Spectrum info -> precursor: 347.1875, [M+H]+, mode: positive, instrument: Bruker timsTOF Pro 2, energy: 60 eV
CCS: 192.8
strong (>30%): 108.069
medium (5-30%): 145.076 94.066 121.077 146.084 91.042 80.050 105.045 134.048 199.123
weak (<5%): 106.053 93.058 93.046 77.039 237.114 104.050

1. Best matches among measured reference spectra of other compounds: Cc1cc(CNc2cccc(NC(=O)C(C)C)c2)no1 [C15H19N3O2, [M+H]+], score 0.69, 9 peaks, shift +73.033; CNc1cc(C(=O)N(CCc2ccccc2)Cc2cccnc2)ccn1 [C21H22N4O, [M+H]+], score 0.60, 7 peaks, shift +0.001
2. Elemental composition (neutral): C21H22N4O
3. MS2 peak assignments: 145.076 C9H9N2+, 108.069 C6H8N2+, 94.066 C6H8N+
4. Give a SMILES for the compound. Cn1cc(C2CC2C(=O)Nc2cc(CCc3ccccc3)ccn2)cn1
